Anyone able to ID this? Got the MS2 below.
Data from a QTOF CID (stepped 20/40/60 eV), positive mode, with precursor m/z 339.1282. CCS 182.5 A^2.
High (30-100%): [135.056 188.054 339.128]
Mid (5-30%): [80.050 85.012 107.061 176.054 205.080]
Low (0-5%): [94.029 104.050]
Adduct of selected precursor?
[M+H]+
MolecularFormula:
C18H18N4OS
What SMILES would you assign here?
Cc1ncc(C(=O)NCCc2csc(-c3ccccc3)n2)c(C)n1
Compound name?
2,4-dimethyl-N-[2-(2-phenyl-1,3-thiazol-4-yl)ethyl]pyrimidine-5-carboxamide
